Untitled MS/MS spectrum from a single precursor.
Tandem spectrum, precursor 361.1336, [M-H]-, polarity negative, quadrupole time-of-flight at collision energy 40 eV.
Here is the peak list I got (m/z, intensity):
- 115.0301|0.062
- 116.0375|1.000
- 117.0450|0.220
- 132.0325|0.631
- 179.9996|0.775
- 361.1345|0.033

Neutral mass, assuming [M-H]-: 361.1336 + 1.0073 = 362.1409 Da.
Accurate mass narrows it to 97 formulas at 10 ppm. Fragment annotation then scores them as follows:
C17H22N4O3S -1.1 ppm, 100%
C14H20F2N4O5 +1.9 ppm, 100%
C17H19F5N2O -2.4 ppm, 100%
The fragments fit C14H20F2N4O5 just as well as C17H22N4O3S, but the true formula is C17H22N4O3S (-1.1 ppm, RDBE 9).
Peak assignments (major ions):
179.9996 C7H4N2O2S-, loss of C10H17N2O
117.0450 C7H5N2-, loss of C10H16N2O3S
115.0301 C7H3N2-, loss of C10H18N2O3S
Interpreted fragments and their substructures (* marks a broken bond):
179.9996 *S(=O)(=O)c1c[nH]c2ncccc12
117.0450 *c1c[nH]c2ncccc12
115.0301 *c1c[nH]c2ncccc12
Pretty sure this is CC(=O)N(CC1CCCN1S(=O)(=O)c1c[nH]c2ncccc12)C1CC1 - formula checks out as C17H22N4O3S.
